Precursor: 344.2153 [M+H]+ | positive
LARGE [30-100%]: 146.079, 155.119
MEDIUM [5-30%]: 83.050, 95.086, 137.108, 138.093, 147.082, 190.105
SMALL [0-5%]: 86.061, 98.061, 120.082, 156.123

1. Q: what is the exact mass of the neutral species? 343.2071
2. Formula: C17H27F2N3O2
3. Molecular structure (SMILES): CC1(C)CC(c2noc(CC3CCN(CC(F)F)CC3)n2)CCO1
4. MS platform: Bruker timsTOF Pro 2
5. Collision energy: 40 eV
6. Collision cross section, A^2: 176.1
